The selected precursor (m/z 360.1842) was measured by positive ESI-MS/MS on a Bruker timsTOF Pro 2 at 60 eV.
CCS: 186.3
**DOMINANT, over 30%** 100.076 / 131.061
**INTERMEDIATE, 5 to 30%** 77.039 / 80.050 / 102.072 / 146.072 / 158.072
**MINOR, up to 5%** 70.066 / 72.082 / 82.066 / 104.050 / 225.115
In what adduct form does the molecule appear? [M+H]+
What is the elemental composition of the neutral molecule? C18H22FN5O2
Assigned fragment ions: 131.061 C5H8FN2O+, 104.050 C7H6N+, 102.072 C5H9FN+, 100.076 C5H10NO+, 82.066 C5H8N+
In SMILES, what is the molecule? O=C(C1CC(F)CN1Cc1nncn1-c1ccccc1)N1CCOCC1
